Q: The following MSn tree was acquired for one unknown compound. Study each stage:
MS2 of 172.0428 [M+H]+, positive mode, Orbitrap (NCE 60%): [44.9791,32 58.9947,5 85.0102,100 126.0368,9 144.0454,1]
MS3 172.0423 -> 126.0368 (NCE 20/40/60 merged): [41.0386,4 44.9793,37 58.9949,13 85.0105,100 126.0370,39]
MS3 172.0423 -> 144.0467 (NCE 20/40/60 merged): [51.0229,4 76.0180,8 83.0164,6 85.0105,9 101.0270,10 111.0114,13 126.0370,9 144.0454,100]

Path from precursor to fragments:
C7H10NO2S+ -(CH2O2)-> C6H8NS+
C7H10NO2S+ -(CO)-> C6H10NOS+
Proposed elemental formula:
C7H9NO2S
SMILES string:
Cc1nc(CC(=O)O)c(C)s1
